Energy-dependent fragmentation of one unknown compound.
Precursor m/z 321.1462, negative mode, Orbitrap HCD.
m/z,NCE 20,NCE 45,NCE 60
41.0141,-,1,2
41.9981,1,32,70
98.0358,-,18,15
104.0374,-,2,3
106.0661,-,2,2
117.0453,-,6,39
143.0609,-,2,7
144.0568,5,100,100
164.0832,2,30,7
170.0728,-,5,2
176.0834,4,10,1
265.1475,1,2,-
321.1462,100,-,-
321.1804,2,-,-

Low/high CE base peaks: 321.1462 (C17H17N6O-) / 144.0568 (C8H6N3-).
{"adduct": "[M-H]-", "fragments": "164.0832 C8H10N3O-, 144.0568 C8H6N3-, 98.0358 C3H4N3O-, 41.9981 CNO-", "formula": "C17H18N6O", "smiles": "O=c1[nH]nc(C2C(C3CC3)CCN2c2ncnc3ccccc23)[nH]1"}
